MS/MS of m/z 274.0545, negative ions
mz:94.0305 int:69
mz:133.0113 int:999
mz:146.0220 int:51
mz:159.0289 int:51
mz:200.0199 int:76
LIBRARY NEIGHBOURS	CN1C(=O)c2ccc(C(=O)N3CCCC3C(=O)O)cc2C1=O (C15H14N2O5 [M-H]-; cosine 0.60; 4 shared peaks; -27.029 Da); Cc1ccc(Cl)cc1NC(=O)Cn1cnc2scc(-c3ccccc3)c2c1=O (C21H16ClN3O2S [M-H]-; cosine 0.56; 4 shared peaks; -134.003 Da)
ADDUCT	[M-H]-
FORMULA	C14H13NO3S
FRAGMENTS	200.0199 C11H6NOS-; 133.0113 C8H5S-; 94.0305 C5H4NO-
GROUPS	carboxylic acid, amide, benzene ring, thiophene
NAME	2-[1-(1-benzothiophen-5-yl)-N-cyclopropylformamido]acetic acid
SMILES	O=C(O)CN(C(=O)c1ccc2sccc2c1)C1CC1
INSTRUMENT	Bruker timsTOF Pro 2
COLLISION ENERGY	60 eV
CCS	166.0
